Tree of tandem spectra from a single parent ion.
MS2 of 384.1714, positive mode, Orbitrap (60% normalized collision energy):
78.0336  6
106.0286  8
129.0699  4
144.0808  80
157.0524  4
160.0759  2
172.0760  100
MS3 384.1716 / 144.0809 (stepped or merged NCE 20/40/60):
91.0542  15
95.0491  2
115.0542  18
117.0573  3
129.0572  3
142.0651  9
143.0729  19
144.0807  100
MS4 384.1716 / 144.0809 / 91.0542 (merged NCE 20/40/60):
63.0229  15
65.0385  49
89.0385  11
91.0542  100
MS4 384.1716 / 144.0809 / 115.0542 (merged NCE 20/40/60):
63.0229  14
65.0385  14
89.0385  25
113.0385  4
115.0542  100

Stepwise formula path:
C24H22N3O2+, minus C14H12N2O2 gives C10H10N+, minus C3H3N gives C7H7+
C24H22N3O2+, minus C14H12N2O2 gives C10H10N+, minus CH3N gives C9H7+
Question: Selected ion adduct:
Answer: [M+H]+
Question: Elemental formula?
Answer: C24H21N3O2
Question: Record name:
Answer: N-[(2-hydroxy-8-methyl-3-quinolinyl)methyl]-N-(2-methylphenyl)nicotinamide
Question: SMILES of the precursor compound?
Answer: Cc1ccccc1N(Cc1cc2cccc(C)c2[nH]c1=O)C(=O)c1cccnc1
